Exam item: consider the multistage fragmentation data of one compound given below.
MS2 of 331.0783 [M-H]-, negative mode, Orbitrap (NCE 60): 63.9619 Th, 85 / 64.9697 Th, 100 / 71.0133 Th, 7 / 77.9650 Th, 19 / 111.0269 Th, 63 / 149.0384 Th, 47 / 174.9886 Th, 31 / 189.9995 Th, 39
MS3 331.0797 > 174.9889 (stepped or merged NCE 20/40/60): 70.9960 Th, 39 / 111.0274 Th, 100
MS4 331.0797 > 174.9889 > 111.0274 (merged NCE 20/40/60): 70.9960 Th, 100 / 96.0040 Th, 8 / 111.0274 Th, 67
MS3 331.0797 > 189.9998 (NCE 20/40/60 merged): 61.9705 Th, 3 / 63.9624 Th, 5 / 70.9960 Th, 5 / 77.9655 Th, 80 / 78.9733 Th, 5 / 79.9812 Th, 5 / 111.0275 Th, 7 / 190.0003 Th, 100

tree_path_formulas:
C13H19N2O4S2- -(C7H12N2O2)-> C6H7O2S2- -(O2S)-> C6H7S-
C13H19N2O4S2- -(C7H11NO2)-> C6H8NO2S2-
FORMULA	C13H20N2O4S2
SMILES	Cc1cc(C)c(S(=O)(=O)N2CCN(CCC(=O)O)CC2)s1
